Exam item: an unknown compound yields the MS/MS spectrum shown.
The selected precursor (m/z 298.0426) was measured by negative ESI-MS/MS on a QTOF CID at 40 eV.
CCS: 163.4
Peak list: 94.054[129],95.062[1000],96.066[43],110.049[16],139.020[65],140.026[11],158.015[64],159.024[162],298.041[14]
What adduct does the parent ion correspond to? [M-H]-. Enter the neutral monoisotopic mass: 299.0495. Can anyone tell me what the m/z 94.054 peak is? C5H6N2-. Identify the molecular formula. C12H14ClN3O2S. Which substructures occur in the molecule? aniline nitrogen, sulfonamide, benzene ring, pyrazole, aryl chloride. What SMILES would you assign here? Cc1n[nH]c(C)c1S(=O)(=O)Nc1cccc(Cl)c1C. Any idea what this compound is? N-(3-chloro-2-methylphenyl)-3,5-dimethyl-1H-pyrazole-4-sulfonamide.
